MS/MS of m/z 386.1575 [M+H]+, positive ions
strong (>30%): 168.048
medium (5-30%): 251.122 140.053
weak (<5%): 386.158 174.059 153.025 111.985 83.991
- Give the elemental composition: C17H27N3O3S2
- Fragment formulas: 251.122 C13H19N2OS+; 168.048 C8H10NOS+; 140.053 C7H10NS+
- Structure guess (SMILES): CC(C)(C)c1ncc(C(=O)N2CCC(N3CCS(=O)(=O)CC3)CC2)s1
- Instrument: Bruker timsTOF Pro 2
- Which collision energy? 40 eV
- Collision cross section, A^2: 191.1
